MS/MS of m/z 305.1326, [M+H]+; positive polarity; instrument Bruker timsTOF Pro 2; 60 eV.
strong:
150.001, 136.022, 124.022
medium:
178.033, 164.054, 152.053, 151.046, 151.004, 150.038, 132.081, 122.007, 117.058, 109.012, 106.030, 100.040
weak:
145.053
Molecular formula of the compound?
C16H20N2O2S
Annotation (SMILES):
C1CN(C(=O)CCC(=O)NCC2CC2)c2ccccc2S1
